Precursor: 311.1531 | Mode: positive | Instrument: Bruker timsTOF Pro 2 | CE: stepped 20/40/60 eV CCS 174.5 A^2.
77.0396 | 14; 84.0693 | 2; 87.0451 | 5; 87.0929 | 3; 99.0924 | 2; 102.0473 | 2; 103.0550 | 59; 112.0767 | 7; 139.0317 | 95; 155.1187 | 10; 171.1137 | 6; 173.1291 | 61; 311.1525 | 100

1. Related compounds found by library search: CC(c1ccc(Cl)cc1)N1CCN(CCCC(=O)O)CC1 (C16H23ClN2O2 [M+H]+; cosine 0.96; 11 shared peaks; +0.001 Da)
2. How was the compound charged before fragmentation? [M+H]+
3. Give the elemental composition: C16H23ClN2O2
4. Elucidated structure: CC(c1ccccc1Cl)N1CCN(CCCC(=O)O)CC1
5. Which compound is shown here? 4-{4-[1-(2-chlorophenyl)ethyl]piperazin-1-yl}butanoic acid
